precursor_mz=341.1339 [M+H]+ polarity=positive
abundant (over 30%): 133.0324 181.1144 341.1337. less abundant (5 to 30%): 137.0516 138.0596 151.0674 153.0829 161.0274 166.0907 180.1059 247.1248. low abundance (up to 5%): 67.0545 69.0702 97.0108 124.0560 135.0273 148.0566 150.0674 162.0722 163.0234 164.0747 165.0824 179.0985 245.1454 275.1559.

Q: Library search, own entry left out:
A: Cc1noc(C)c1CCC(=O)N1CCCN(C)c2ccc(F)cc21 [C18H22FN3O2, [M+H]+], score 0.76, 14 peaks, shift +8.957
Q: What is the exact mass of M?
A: 340.1257
Q: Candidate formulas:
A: C11H16F4N6O2 (-1.4 ppm), C16H21FN2O3S (+2.7 ppm), C14H18F2N6S (-4.6 ppm), C15H24Cl2F2N2 (-5.4 ppm); 69 CHNOPSFCl formulas within 10 ppm
Q: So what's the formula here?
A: C16H21FN2O3S
Q: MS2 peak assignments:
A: 181.1144 C10H14FN2+, 161.0274 C6H9O3S+, 153.0829 C8H10FN2+, 151.0674 C8H8FN2+, 133.0324 C5H9O2S+
Q: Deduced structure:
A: CN1CCCN(C(=O)CC2CCS(=O)(=O)C2)c2cc(F)ccc21
Q: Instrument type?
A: Bruker timsTOF Pro 2
Q: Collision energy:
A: 20/40/60 eV combined
Q: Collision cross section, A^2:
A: 170.7
